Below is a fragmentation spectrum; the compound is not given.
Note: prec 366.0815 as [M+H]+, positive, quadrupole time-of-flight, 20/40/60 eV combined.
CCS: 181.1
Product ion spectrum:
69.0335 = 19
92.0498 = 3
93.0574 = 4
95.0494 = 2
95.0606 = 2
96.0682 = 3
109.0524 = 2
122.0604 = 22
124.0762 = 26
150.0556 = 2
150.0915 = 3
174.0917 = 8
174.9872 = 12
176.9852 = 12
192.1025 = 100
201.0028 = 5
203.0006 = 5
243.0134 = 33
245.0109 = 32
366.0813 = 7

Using [M+H]+, the arithmetic 366.0815 - 1.0073 gives 365.0742 Da for M.
Elemental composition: C16H20BrN3O2, +0.9 ppm, RDBE 8.
With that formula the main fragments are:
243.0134 C9H12BrN2O+, loss of C7H9NO
201.0028 C7H10BrN2+, loss of C9H11NO2
192.1025 C11H14NO2+, loss of C5H7BrN2
174.9872 C5H8BrN2+, loss of C11H13NO2
174.0917 C11H12NO+, loss of C5H9BrN2O
124.0762 C7H10NO+, loss of C9H11BrN2O
122.0604 C7H8NO+, loss of C9H13BrN2O
93.0574 C6H7N+, loss of C10H14BrN2O2
69.0335 C4H5O+, loss of C12H16BrN3O
Pieces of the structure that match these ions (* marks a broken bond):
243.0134 *C(=O)CC(C)n1nc(C)c(Br)c1C
201.0028 *C(C)n1nc(C)c(Br)c1C
192.1025 *C(C)CC(=O)Nc1ccc(OC)cc1
174.9872 *n1nc(C)c(Br)c1C
So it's COc1ccc(NC(=O)CC(C)n2nc(C)c(Br)c2C)cc1, which fits C16H20BrN3O2.
